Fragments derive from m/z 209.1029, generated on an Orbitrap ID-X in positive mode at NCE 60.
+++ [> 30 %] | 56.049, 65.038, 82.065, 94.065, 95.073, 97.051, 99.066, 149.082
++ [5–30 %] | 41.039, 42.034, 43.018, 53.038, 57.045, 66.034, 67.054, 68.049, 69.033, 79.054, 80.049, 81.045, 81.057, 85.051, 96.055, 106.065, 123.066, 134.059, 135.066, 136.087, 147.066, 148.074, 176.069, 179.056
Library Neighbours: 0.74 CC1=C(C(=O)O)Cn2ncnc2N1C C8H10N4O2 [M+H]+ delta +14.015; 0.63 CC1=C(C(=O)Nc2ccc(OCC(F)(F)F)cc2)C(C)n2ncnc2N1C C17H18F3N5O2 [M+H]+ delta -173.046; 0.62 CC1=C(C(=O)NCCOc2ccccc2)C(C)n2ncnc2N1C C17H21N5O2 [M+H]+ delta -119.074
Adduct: [M+H]+
Neutral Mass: 208.0960
Formula: C9H12N4O2
Fragments: 99.066 C3H7N4+; 82.065 C5H8N+; 65.038 C5H5+
Name: 4,5,7-trimethyl-4H,7H-[1,2,4]triazolo[1,5-a]pyrimidine-6-carboxylic acid
Smiles: CC1=C(C(=O)O)C(C)n2ncnc2N1C
